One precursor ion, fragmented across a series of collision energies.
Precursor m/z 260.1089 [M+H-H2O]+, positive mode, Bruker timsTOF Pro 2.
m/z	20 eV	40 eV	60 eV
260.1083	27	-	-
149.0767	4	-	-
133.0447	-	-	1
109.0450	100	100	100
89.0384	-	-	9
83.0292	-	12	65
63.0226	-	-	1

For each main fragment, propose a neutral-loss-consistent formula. 109.0450 C7H6F+. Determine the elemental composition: C15H16FNO3. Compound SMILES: O=C(O)C1CC1C(=O)N(Cc1cccc(F)c1)C1CC1.
